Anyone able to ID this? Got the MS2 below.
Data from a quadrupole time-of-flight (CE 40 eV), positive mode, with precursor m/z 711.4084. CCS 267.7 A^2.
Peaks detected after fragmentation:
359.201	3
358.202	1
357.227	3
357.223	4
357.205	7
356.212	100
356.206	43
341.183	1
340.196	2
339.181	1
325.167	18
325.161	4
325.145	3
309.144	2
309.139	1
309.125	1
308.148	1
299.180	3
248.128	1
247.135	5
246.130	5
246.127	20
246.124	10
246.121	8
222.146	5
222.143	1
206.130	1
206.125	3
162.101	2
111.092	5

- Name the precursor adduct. [2M+H]+
- Theoretical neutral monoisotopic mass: 355.2008
- Give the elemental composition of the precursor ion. C38H51N10O4+
- Annotate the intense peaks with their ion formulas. 356.206 C19H26N5O2+; 325.167 C18H21N4O2+; 246.124 C13H16N3O2+
- Top-ranked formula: C19H25N5O2
- Determine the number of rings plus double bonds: 10
- What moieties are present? amide; lactam; secondary amine; benzene ring; pyrazole
- Identify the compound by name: 3-({[(2S,3R)-1-methyl-5-oxo-2-(1,3,5-trimethyl-1H-pyrazol-4-yl)pyrrolidin-3-yl]amino}methyl)benzamide
- Structure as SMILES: Cc1nn(C)c(C)c1C1C(NCc2cccc(C(N)=O)c2)CC(=O)N1C
